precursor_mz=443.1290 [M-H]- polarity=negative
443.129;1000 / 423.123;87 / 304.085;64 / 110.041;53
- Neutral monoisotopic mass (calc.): 444.1364
- Molecular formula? C22H22ClFN4O3
- Fragment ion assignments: 423.123 C22H20ClN4O3-; 304.085 C15H15ClN3O2-; 110.041 C6H5FN-
- Suggested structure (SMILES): O=C(CN1CCC2(CC1)NC(=O)N(Cc1ccc(Cl)cc1)C2=O)Nc1ccccc1F
- MS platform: Orbitrap ID-X
- Collision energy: NCE 20
